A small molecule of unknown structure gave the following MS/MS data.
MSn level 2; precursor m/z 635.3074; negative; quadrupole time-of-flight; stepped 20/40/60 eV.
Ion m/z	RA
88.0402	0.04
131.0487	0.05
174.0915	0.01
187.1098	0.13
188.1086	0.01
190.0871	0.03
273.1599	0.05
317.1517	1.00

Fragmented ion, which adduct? [2M-H]-. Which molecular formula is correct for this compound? C17H22N2O4. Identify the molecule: 2-{[(4-{bicyclo[4.2.0]octa-1,3,5-triene-7-carbonyl}morpholin-2-yl)methyl](methyl)amino}acetic acid. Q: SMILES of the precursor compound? C1COC(CN(C)CC(=O)O)CN1C(=O)C1Cc2ccccc21.
